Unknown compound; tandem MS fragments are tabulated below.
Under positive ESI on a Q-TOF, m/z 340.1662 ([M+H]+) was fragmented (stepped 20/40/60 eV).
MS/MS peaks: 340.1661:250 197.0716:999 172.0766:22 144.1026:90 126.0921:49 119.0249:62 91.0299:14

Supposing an [M+H]+ ion, M works out to 340.1662 - 1.0073 = 339.1589 Da.
Neutral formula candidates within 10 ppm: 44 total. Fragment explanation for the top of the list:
C11H23ClFN7O2 +1.0 ppm, 92%
C10H23FN7O3P +1.5 ppm, 94%
C19H21N3O3 +1.9 ppm, 100%
C9H19F2N9O3 +3.0 ppm, 94%
C11H25N5O5S +3.8 ppm, 92%
The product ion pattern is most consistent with C19H21N3O3 (mass error +1.9 ppm, RDBE 11).
Taking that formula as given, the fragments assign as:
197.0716 C12H9N2O+, loss of C7H13NO2
144.1026 C7H14NO2+, loss of C12H8N2O
126.0921 C7H12NO+, loss of C12H10N2O2
119.0249 C6H3N2O+, loss of C13H19NO2
What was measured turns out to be O=C(O)CC1CCCN(C(=O)Nc2ccnc(-c3ccccc3)c2)C1, i.e. C19H21N3O3.
Note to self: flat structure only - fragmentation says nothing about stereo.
